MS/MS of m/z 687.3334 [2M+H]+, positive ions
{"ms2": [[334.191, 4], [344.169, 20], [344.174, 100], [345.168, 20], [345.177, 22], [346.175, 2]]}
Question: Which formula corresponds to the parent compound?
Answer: C17H21N5O3
Question: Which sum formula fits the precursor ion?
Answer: C34H43N10O6+
Question: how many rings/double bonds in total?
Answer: 10
Question: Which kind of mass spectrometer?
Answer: Bruker timsTOF Pro 2
Question: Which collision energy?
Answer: 20 eV
Question: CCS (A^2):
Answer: 246.4
